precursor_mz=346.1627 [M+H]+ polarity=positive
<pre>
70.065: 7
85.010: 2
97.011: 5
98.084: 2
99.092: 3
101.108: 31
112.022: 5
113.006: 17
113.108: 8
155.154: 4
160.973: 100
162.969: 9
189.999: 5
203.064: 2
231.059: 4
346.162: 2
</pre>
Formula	C15H27N3O2S2
Precursor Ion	C15H28N3O2S2+
Name	5-methyl-N-[3-methyl-2-(4-methylpiperazin-1-yl)butyl]thiophene-2-sulfonamide
Smiles	Cc1ccc(S(=O)(=O)NCC(C(C)C)N2CCN(C)CC2)s1
Instrument	Bruker timsTOF Pro 2
Collision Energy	40 eV
Ccs	178.2
